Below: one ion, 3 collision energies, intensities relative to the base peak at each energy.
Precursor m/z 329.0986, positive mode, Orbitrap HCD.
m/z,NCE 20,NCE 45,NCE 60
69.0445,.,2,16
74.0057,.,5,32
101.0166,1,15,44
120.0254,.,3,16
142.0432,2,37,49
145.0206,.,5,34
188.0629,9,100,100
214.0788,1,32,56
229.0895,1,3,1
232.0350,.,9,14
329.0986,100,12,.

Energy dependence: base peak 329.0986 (C12H15F2N6OS+) at low CE -> 188.0629 (C7H8F2N3O+) at high CE.
- What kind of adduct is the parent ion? [M+H]+
- Major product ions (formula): 214.0788 C9H10F2N3O+, 188.0629 C7H8F2N3O+, 145.0206 C5H3F2N2O+, 142.0432 C5H8N3S+, 101.0166 C3H5N2S+, 69.0445 C3H5N2+
- MolecularFormula: C12H14F2N6OS
- Annotation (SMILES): C1CN(c2nc(C(F)F)cc(=O)[nH]2)CCN1c1nc(C)ns1
